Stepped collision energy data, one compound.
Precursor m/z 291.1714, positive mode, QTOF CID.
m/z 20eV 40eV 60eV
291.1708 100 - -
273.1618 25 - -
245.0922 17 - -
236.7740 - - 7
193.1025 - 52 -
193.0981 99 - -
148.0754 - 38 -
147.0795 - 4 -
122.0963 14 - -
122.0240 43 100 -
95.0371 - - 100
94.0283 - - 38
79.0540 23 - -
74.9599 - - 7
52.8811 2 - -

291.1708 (C16H23N2O3+) dominates at low energy and 95.0371 (C5H5NO+) at high energy.
Adduct: [M+H]+
Best-fit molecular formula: C16H22N2O3
Best-matching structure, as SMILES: C(=O)(c1cc[nH]c(=O)c1)N1CC(C)(C)OC2(CCCC2)C1
What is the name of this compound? 4-{7,7-dimethyl-6-oxa-9-azaspiro[4.5]decane-9-carbonyl}-1,2-dihydropyridin-2-one
